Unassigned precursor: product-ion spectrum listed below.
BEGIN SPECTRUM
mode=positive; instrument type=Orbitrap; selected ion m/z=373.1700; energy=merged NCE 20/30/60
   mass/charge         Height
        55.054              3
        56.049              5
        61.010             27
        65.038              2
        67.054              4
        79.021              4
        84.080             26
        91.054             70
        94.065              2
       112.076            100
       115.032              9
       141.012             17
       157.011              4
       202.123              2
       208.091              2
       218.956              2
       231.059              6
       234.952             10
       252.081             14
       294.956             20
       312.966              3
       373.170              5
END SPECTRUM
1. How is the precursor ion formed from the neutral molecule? [M+H]+
2. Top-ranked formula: C19H24N4O2S
3. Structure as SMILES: Cc1csc(NC(=O)C2CCN(C(=O)N(C)Cc3ccccc3)CC2)n1
4. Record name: H3B-120
